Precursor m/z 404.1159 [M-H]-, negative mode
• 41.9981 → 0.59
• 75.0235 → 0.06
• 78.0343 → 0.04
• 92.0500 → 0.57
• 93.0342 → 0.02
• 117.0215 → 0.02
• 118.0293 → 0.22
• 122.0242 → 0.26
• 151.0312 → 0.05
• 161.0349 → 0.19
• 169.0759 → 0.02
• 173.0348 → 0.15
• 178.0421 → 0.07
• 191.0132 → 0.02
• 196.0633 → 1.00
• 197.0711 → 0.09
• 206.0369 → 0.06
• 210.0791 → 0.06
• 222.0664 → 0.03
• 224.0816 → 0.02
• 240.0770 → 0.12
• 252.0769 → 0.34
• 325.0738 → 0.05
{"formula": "C23H20ClN3O2", "precursor_ion": "C23H19ClN3O2-", "smiles": "O=C(NCC1(c2ccc(Cl)cc2)CC1)c1ccc(NC(=O)c2ccncc2)cc1", "instrument": "Orbitrap ID-X", "collision_energy": "60% (normalized)"}
